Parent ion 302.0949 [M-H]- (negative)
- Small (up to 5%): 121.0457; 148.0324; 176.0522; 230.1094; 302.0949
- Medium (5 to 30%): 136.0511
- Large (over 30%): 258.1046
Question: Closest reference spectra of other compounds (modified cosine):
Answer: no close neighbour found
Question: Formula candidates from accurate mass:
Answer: C15H14FN3O3 (+0.8 ppm), C8H22N3O5PS (+1.3 ppm), C11H23Cl2NO4 (+5.8 ppm), C15H17ClF3N (+6.6 ppm), C9H19ClFN3O5 (+8.1 ppm); 47 CHNOPSFCl formulas within 10 ppm
Question: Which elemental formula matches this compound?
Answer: C15H14FN3O3
Question: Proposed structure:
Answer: Cc1n[nH]c(C)c1NC(=O)C1Cc2ccc(F)cc2C(=O)O1
Question: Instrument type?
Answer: Bruker timsTOF Pro 2
Question: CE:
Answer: 20 eV
Question: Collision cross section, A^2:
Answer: 171.6
